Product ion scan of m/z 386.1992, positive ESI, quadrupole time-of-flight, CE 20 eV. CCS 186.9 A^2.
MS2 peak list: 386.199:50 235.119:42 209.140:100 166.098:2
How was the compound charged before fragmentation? [M+H]+. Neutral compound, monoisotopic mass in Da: 385.1914. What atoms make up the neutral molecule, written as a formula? C20H24FN5O2. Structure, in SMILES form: CCOc1ccnc(N2CCN(C(=O)NC3CC3c3ccc(F)cc3)CC2)n1.
